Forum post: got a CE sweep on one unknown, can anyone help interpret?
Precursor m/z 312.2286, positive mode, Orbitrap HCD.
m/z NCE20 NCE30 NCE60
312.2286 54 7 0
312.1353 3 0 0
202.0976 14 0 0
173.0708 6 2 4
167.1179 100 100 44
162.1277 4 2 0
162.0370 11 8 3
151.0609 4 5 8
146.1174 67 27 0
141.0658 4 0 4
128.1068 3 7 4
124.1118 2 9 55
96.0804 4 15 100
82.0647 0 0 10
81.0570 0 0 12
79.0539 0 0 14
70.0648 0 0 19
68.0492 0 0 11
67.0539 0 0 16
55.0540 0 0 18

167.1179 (C9H15N2O+) rules the low-energy spectrum, and 96.0804 (C6H10N+) rules the high-energy one.
1. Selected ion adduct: [M+H]+
2. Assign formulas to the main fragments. 167.1179 C9H15N2O+, 146.1174 C7H16NO2+, 124.1118 C8H14N+, 96.0804 C6H10N+, 82.0647 C5H8N+, 81.0570 C5H7N+, 79.0539 C6H7+, 70.0648 C4H8N+
3. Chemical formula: C16H29N3O3
4. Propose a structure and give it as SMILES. COCC1(O)CCN(C(=O)NC2CCN(C3CC3)CC2)CC1
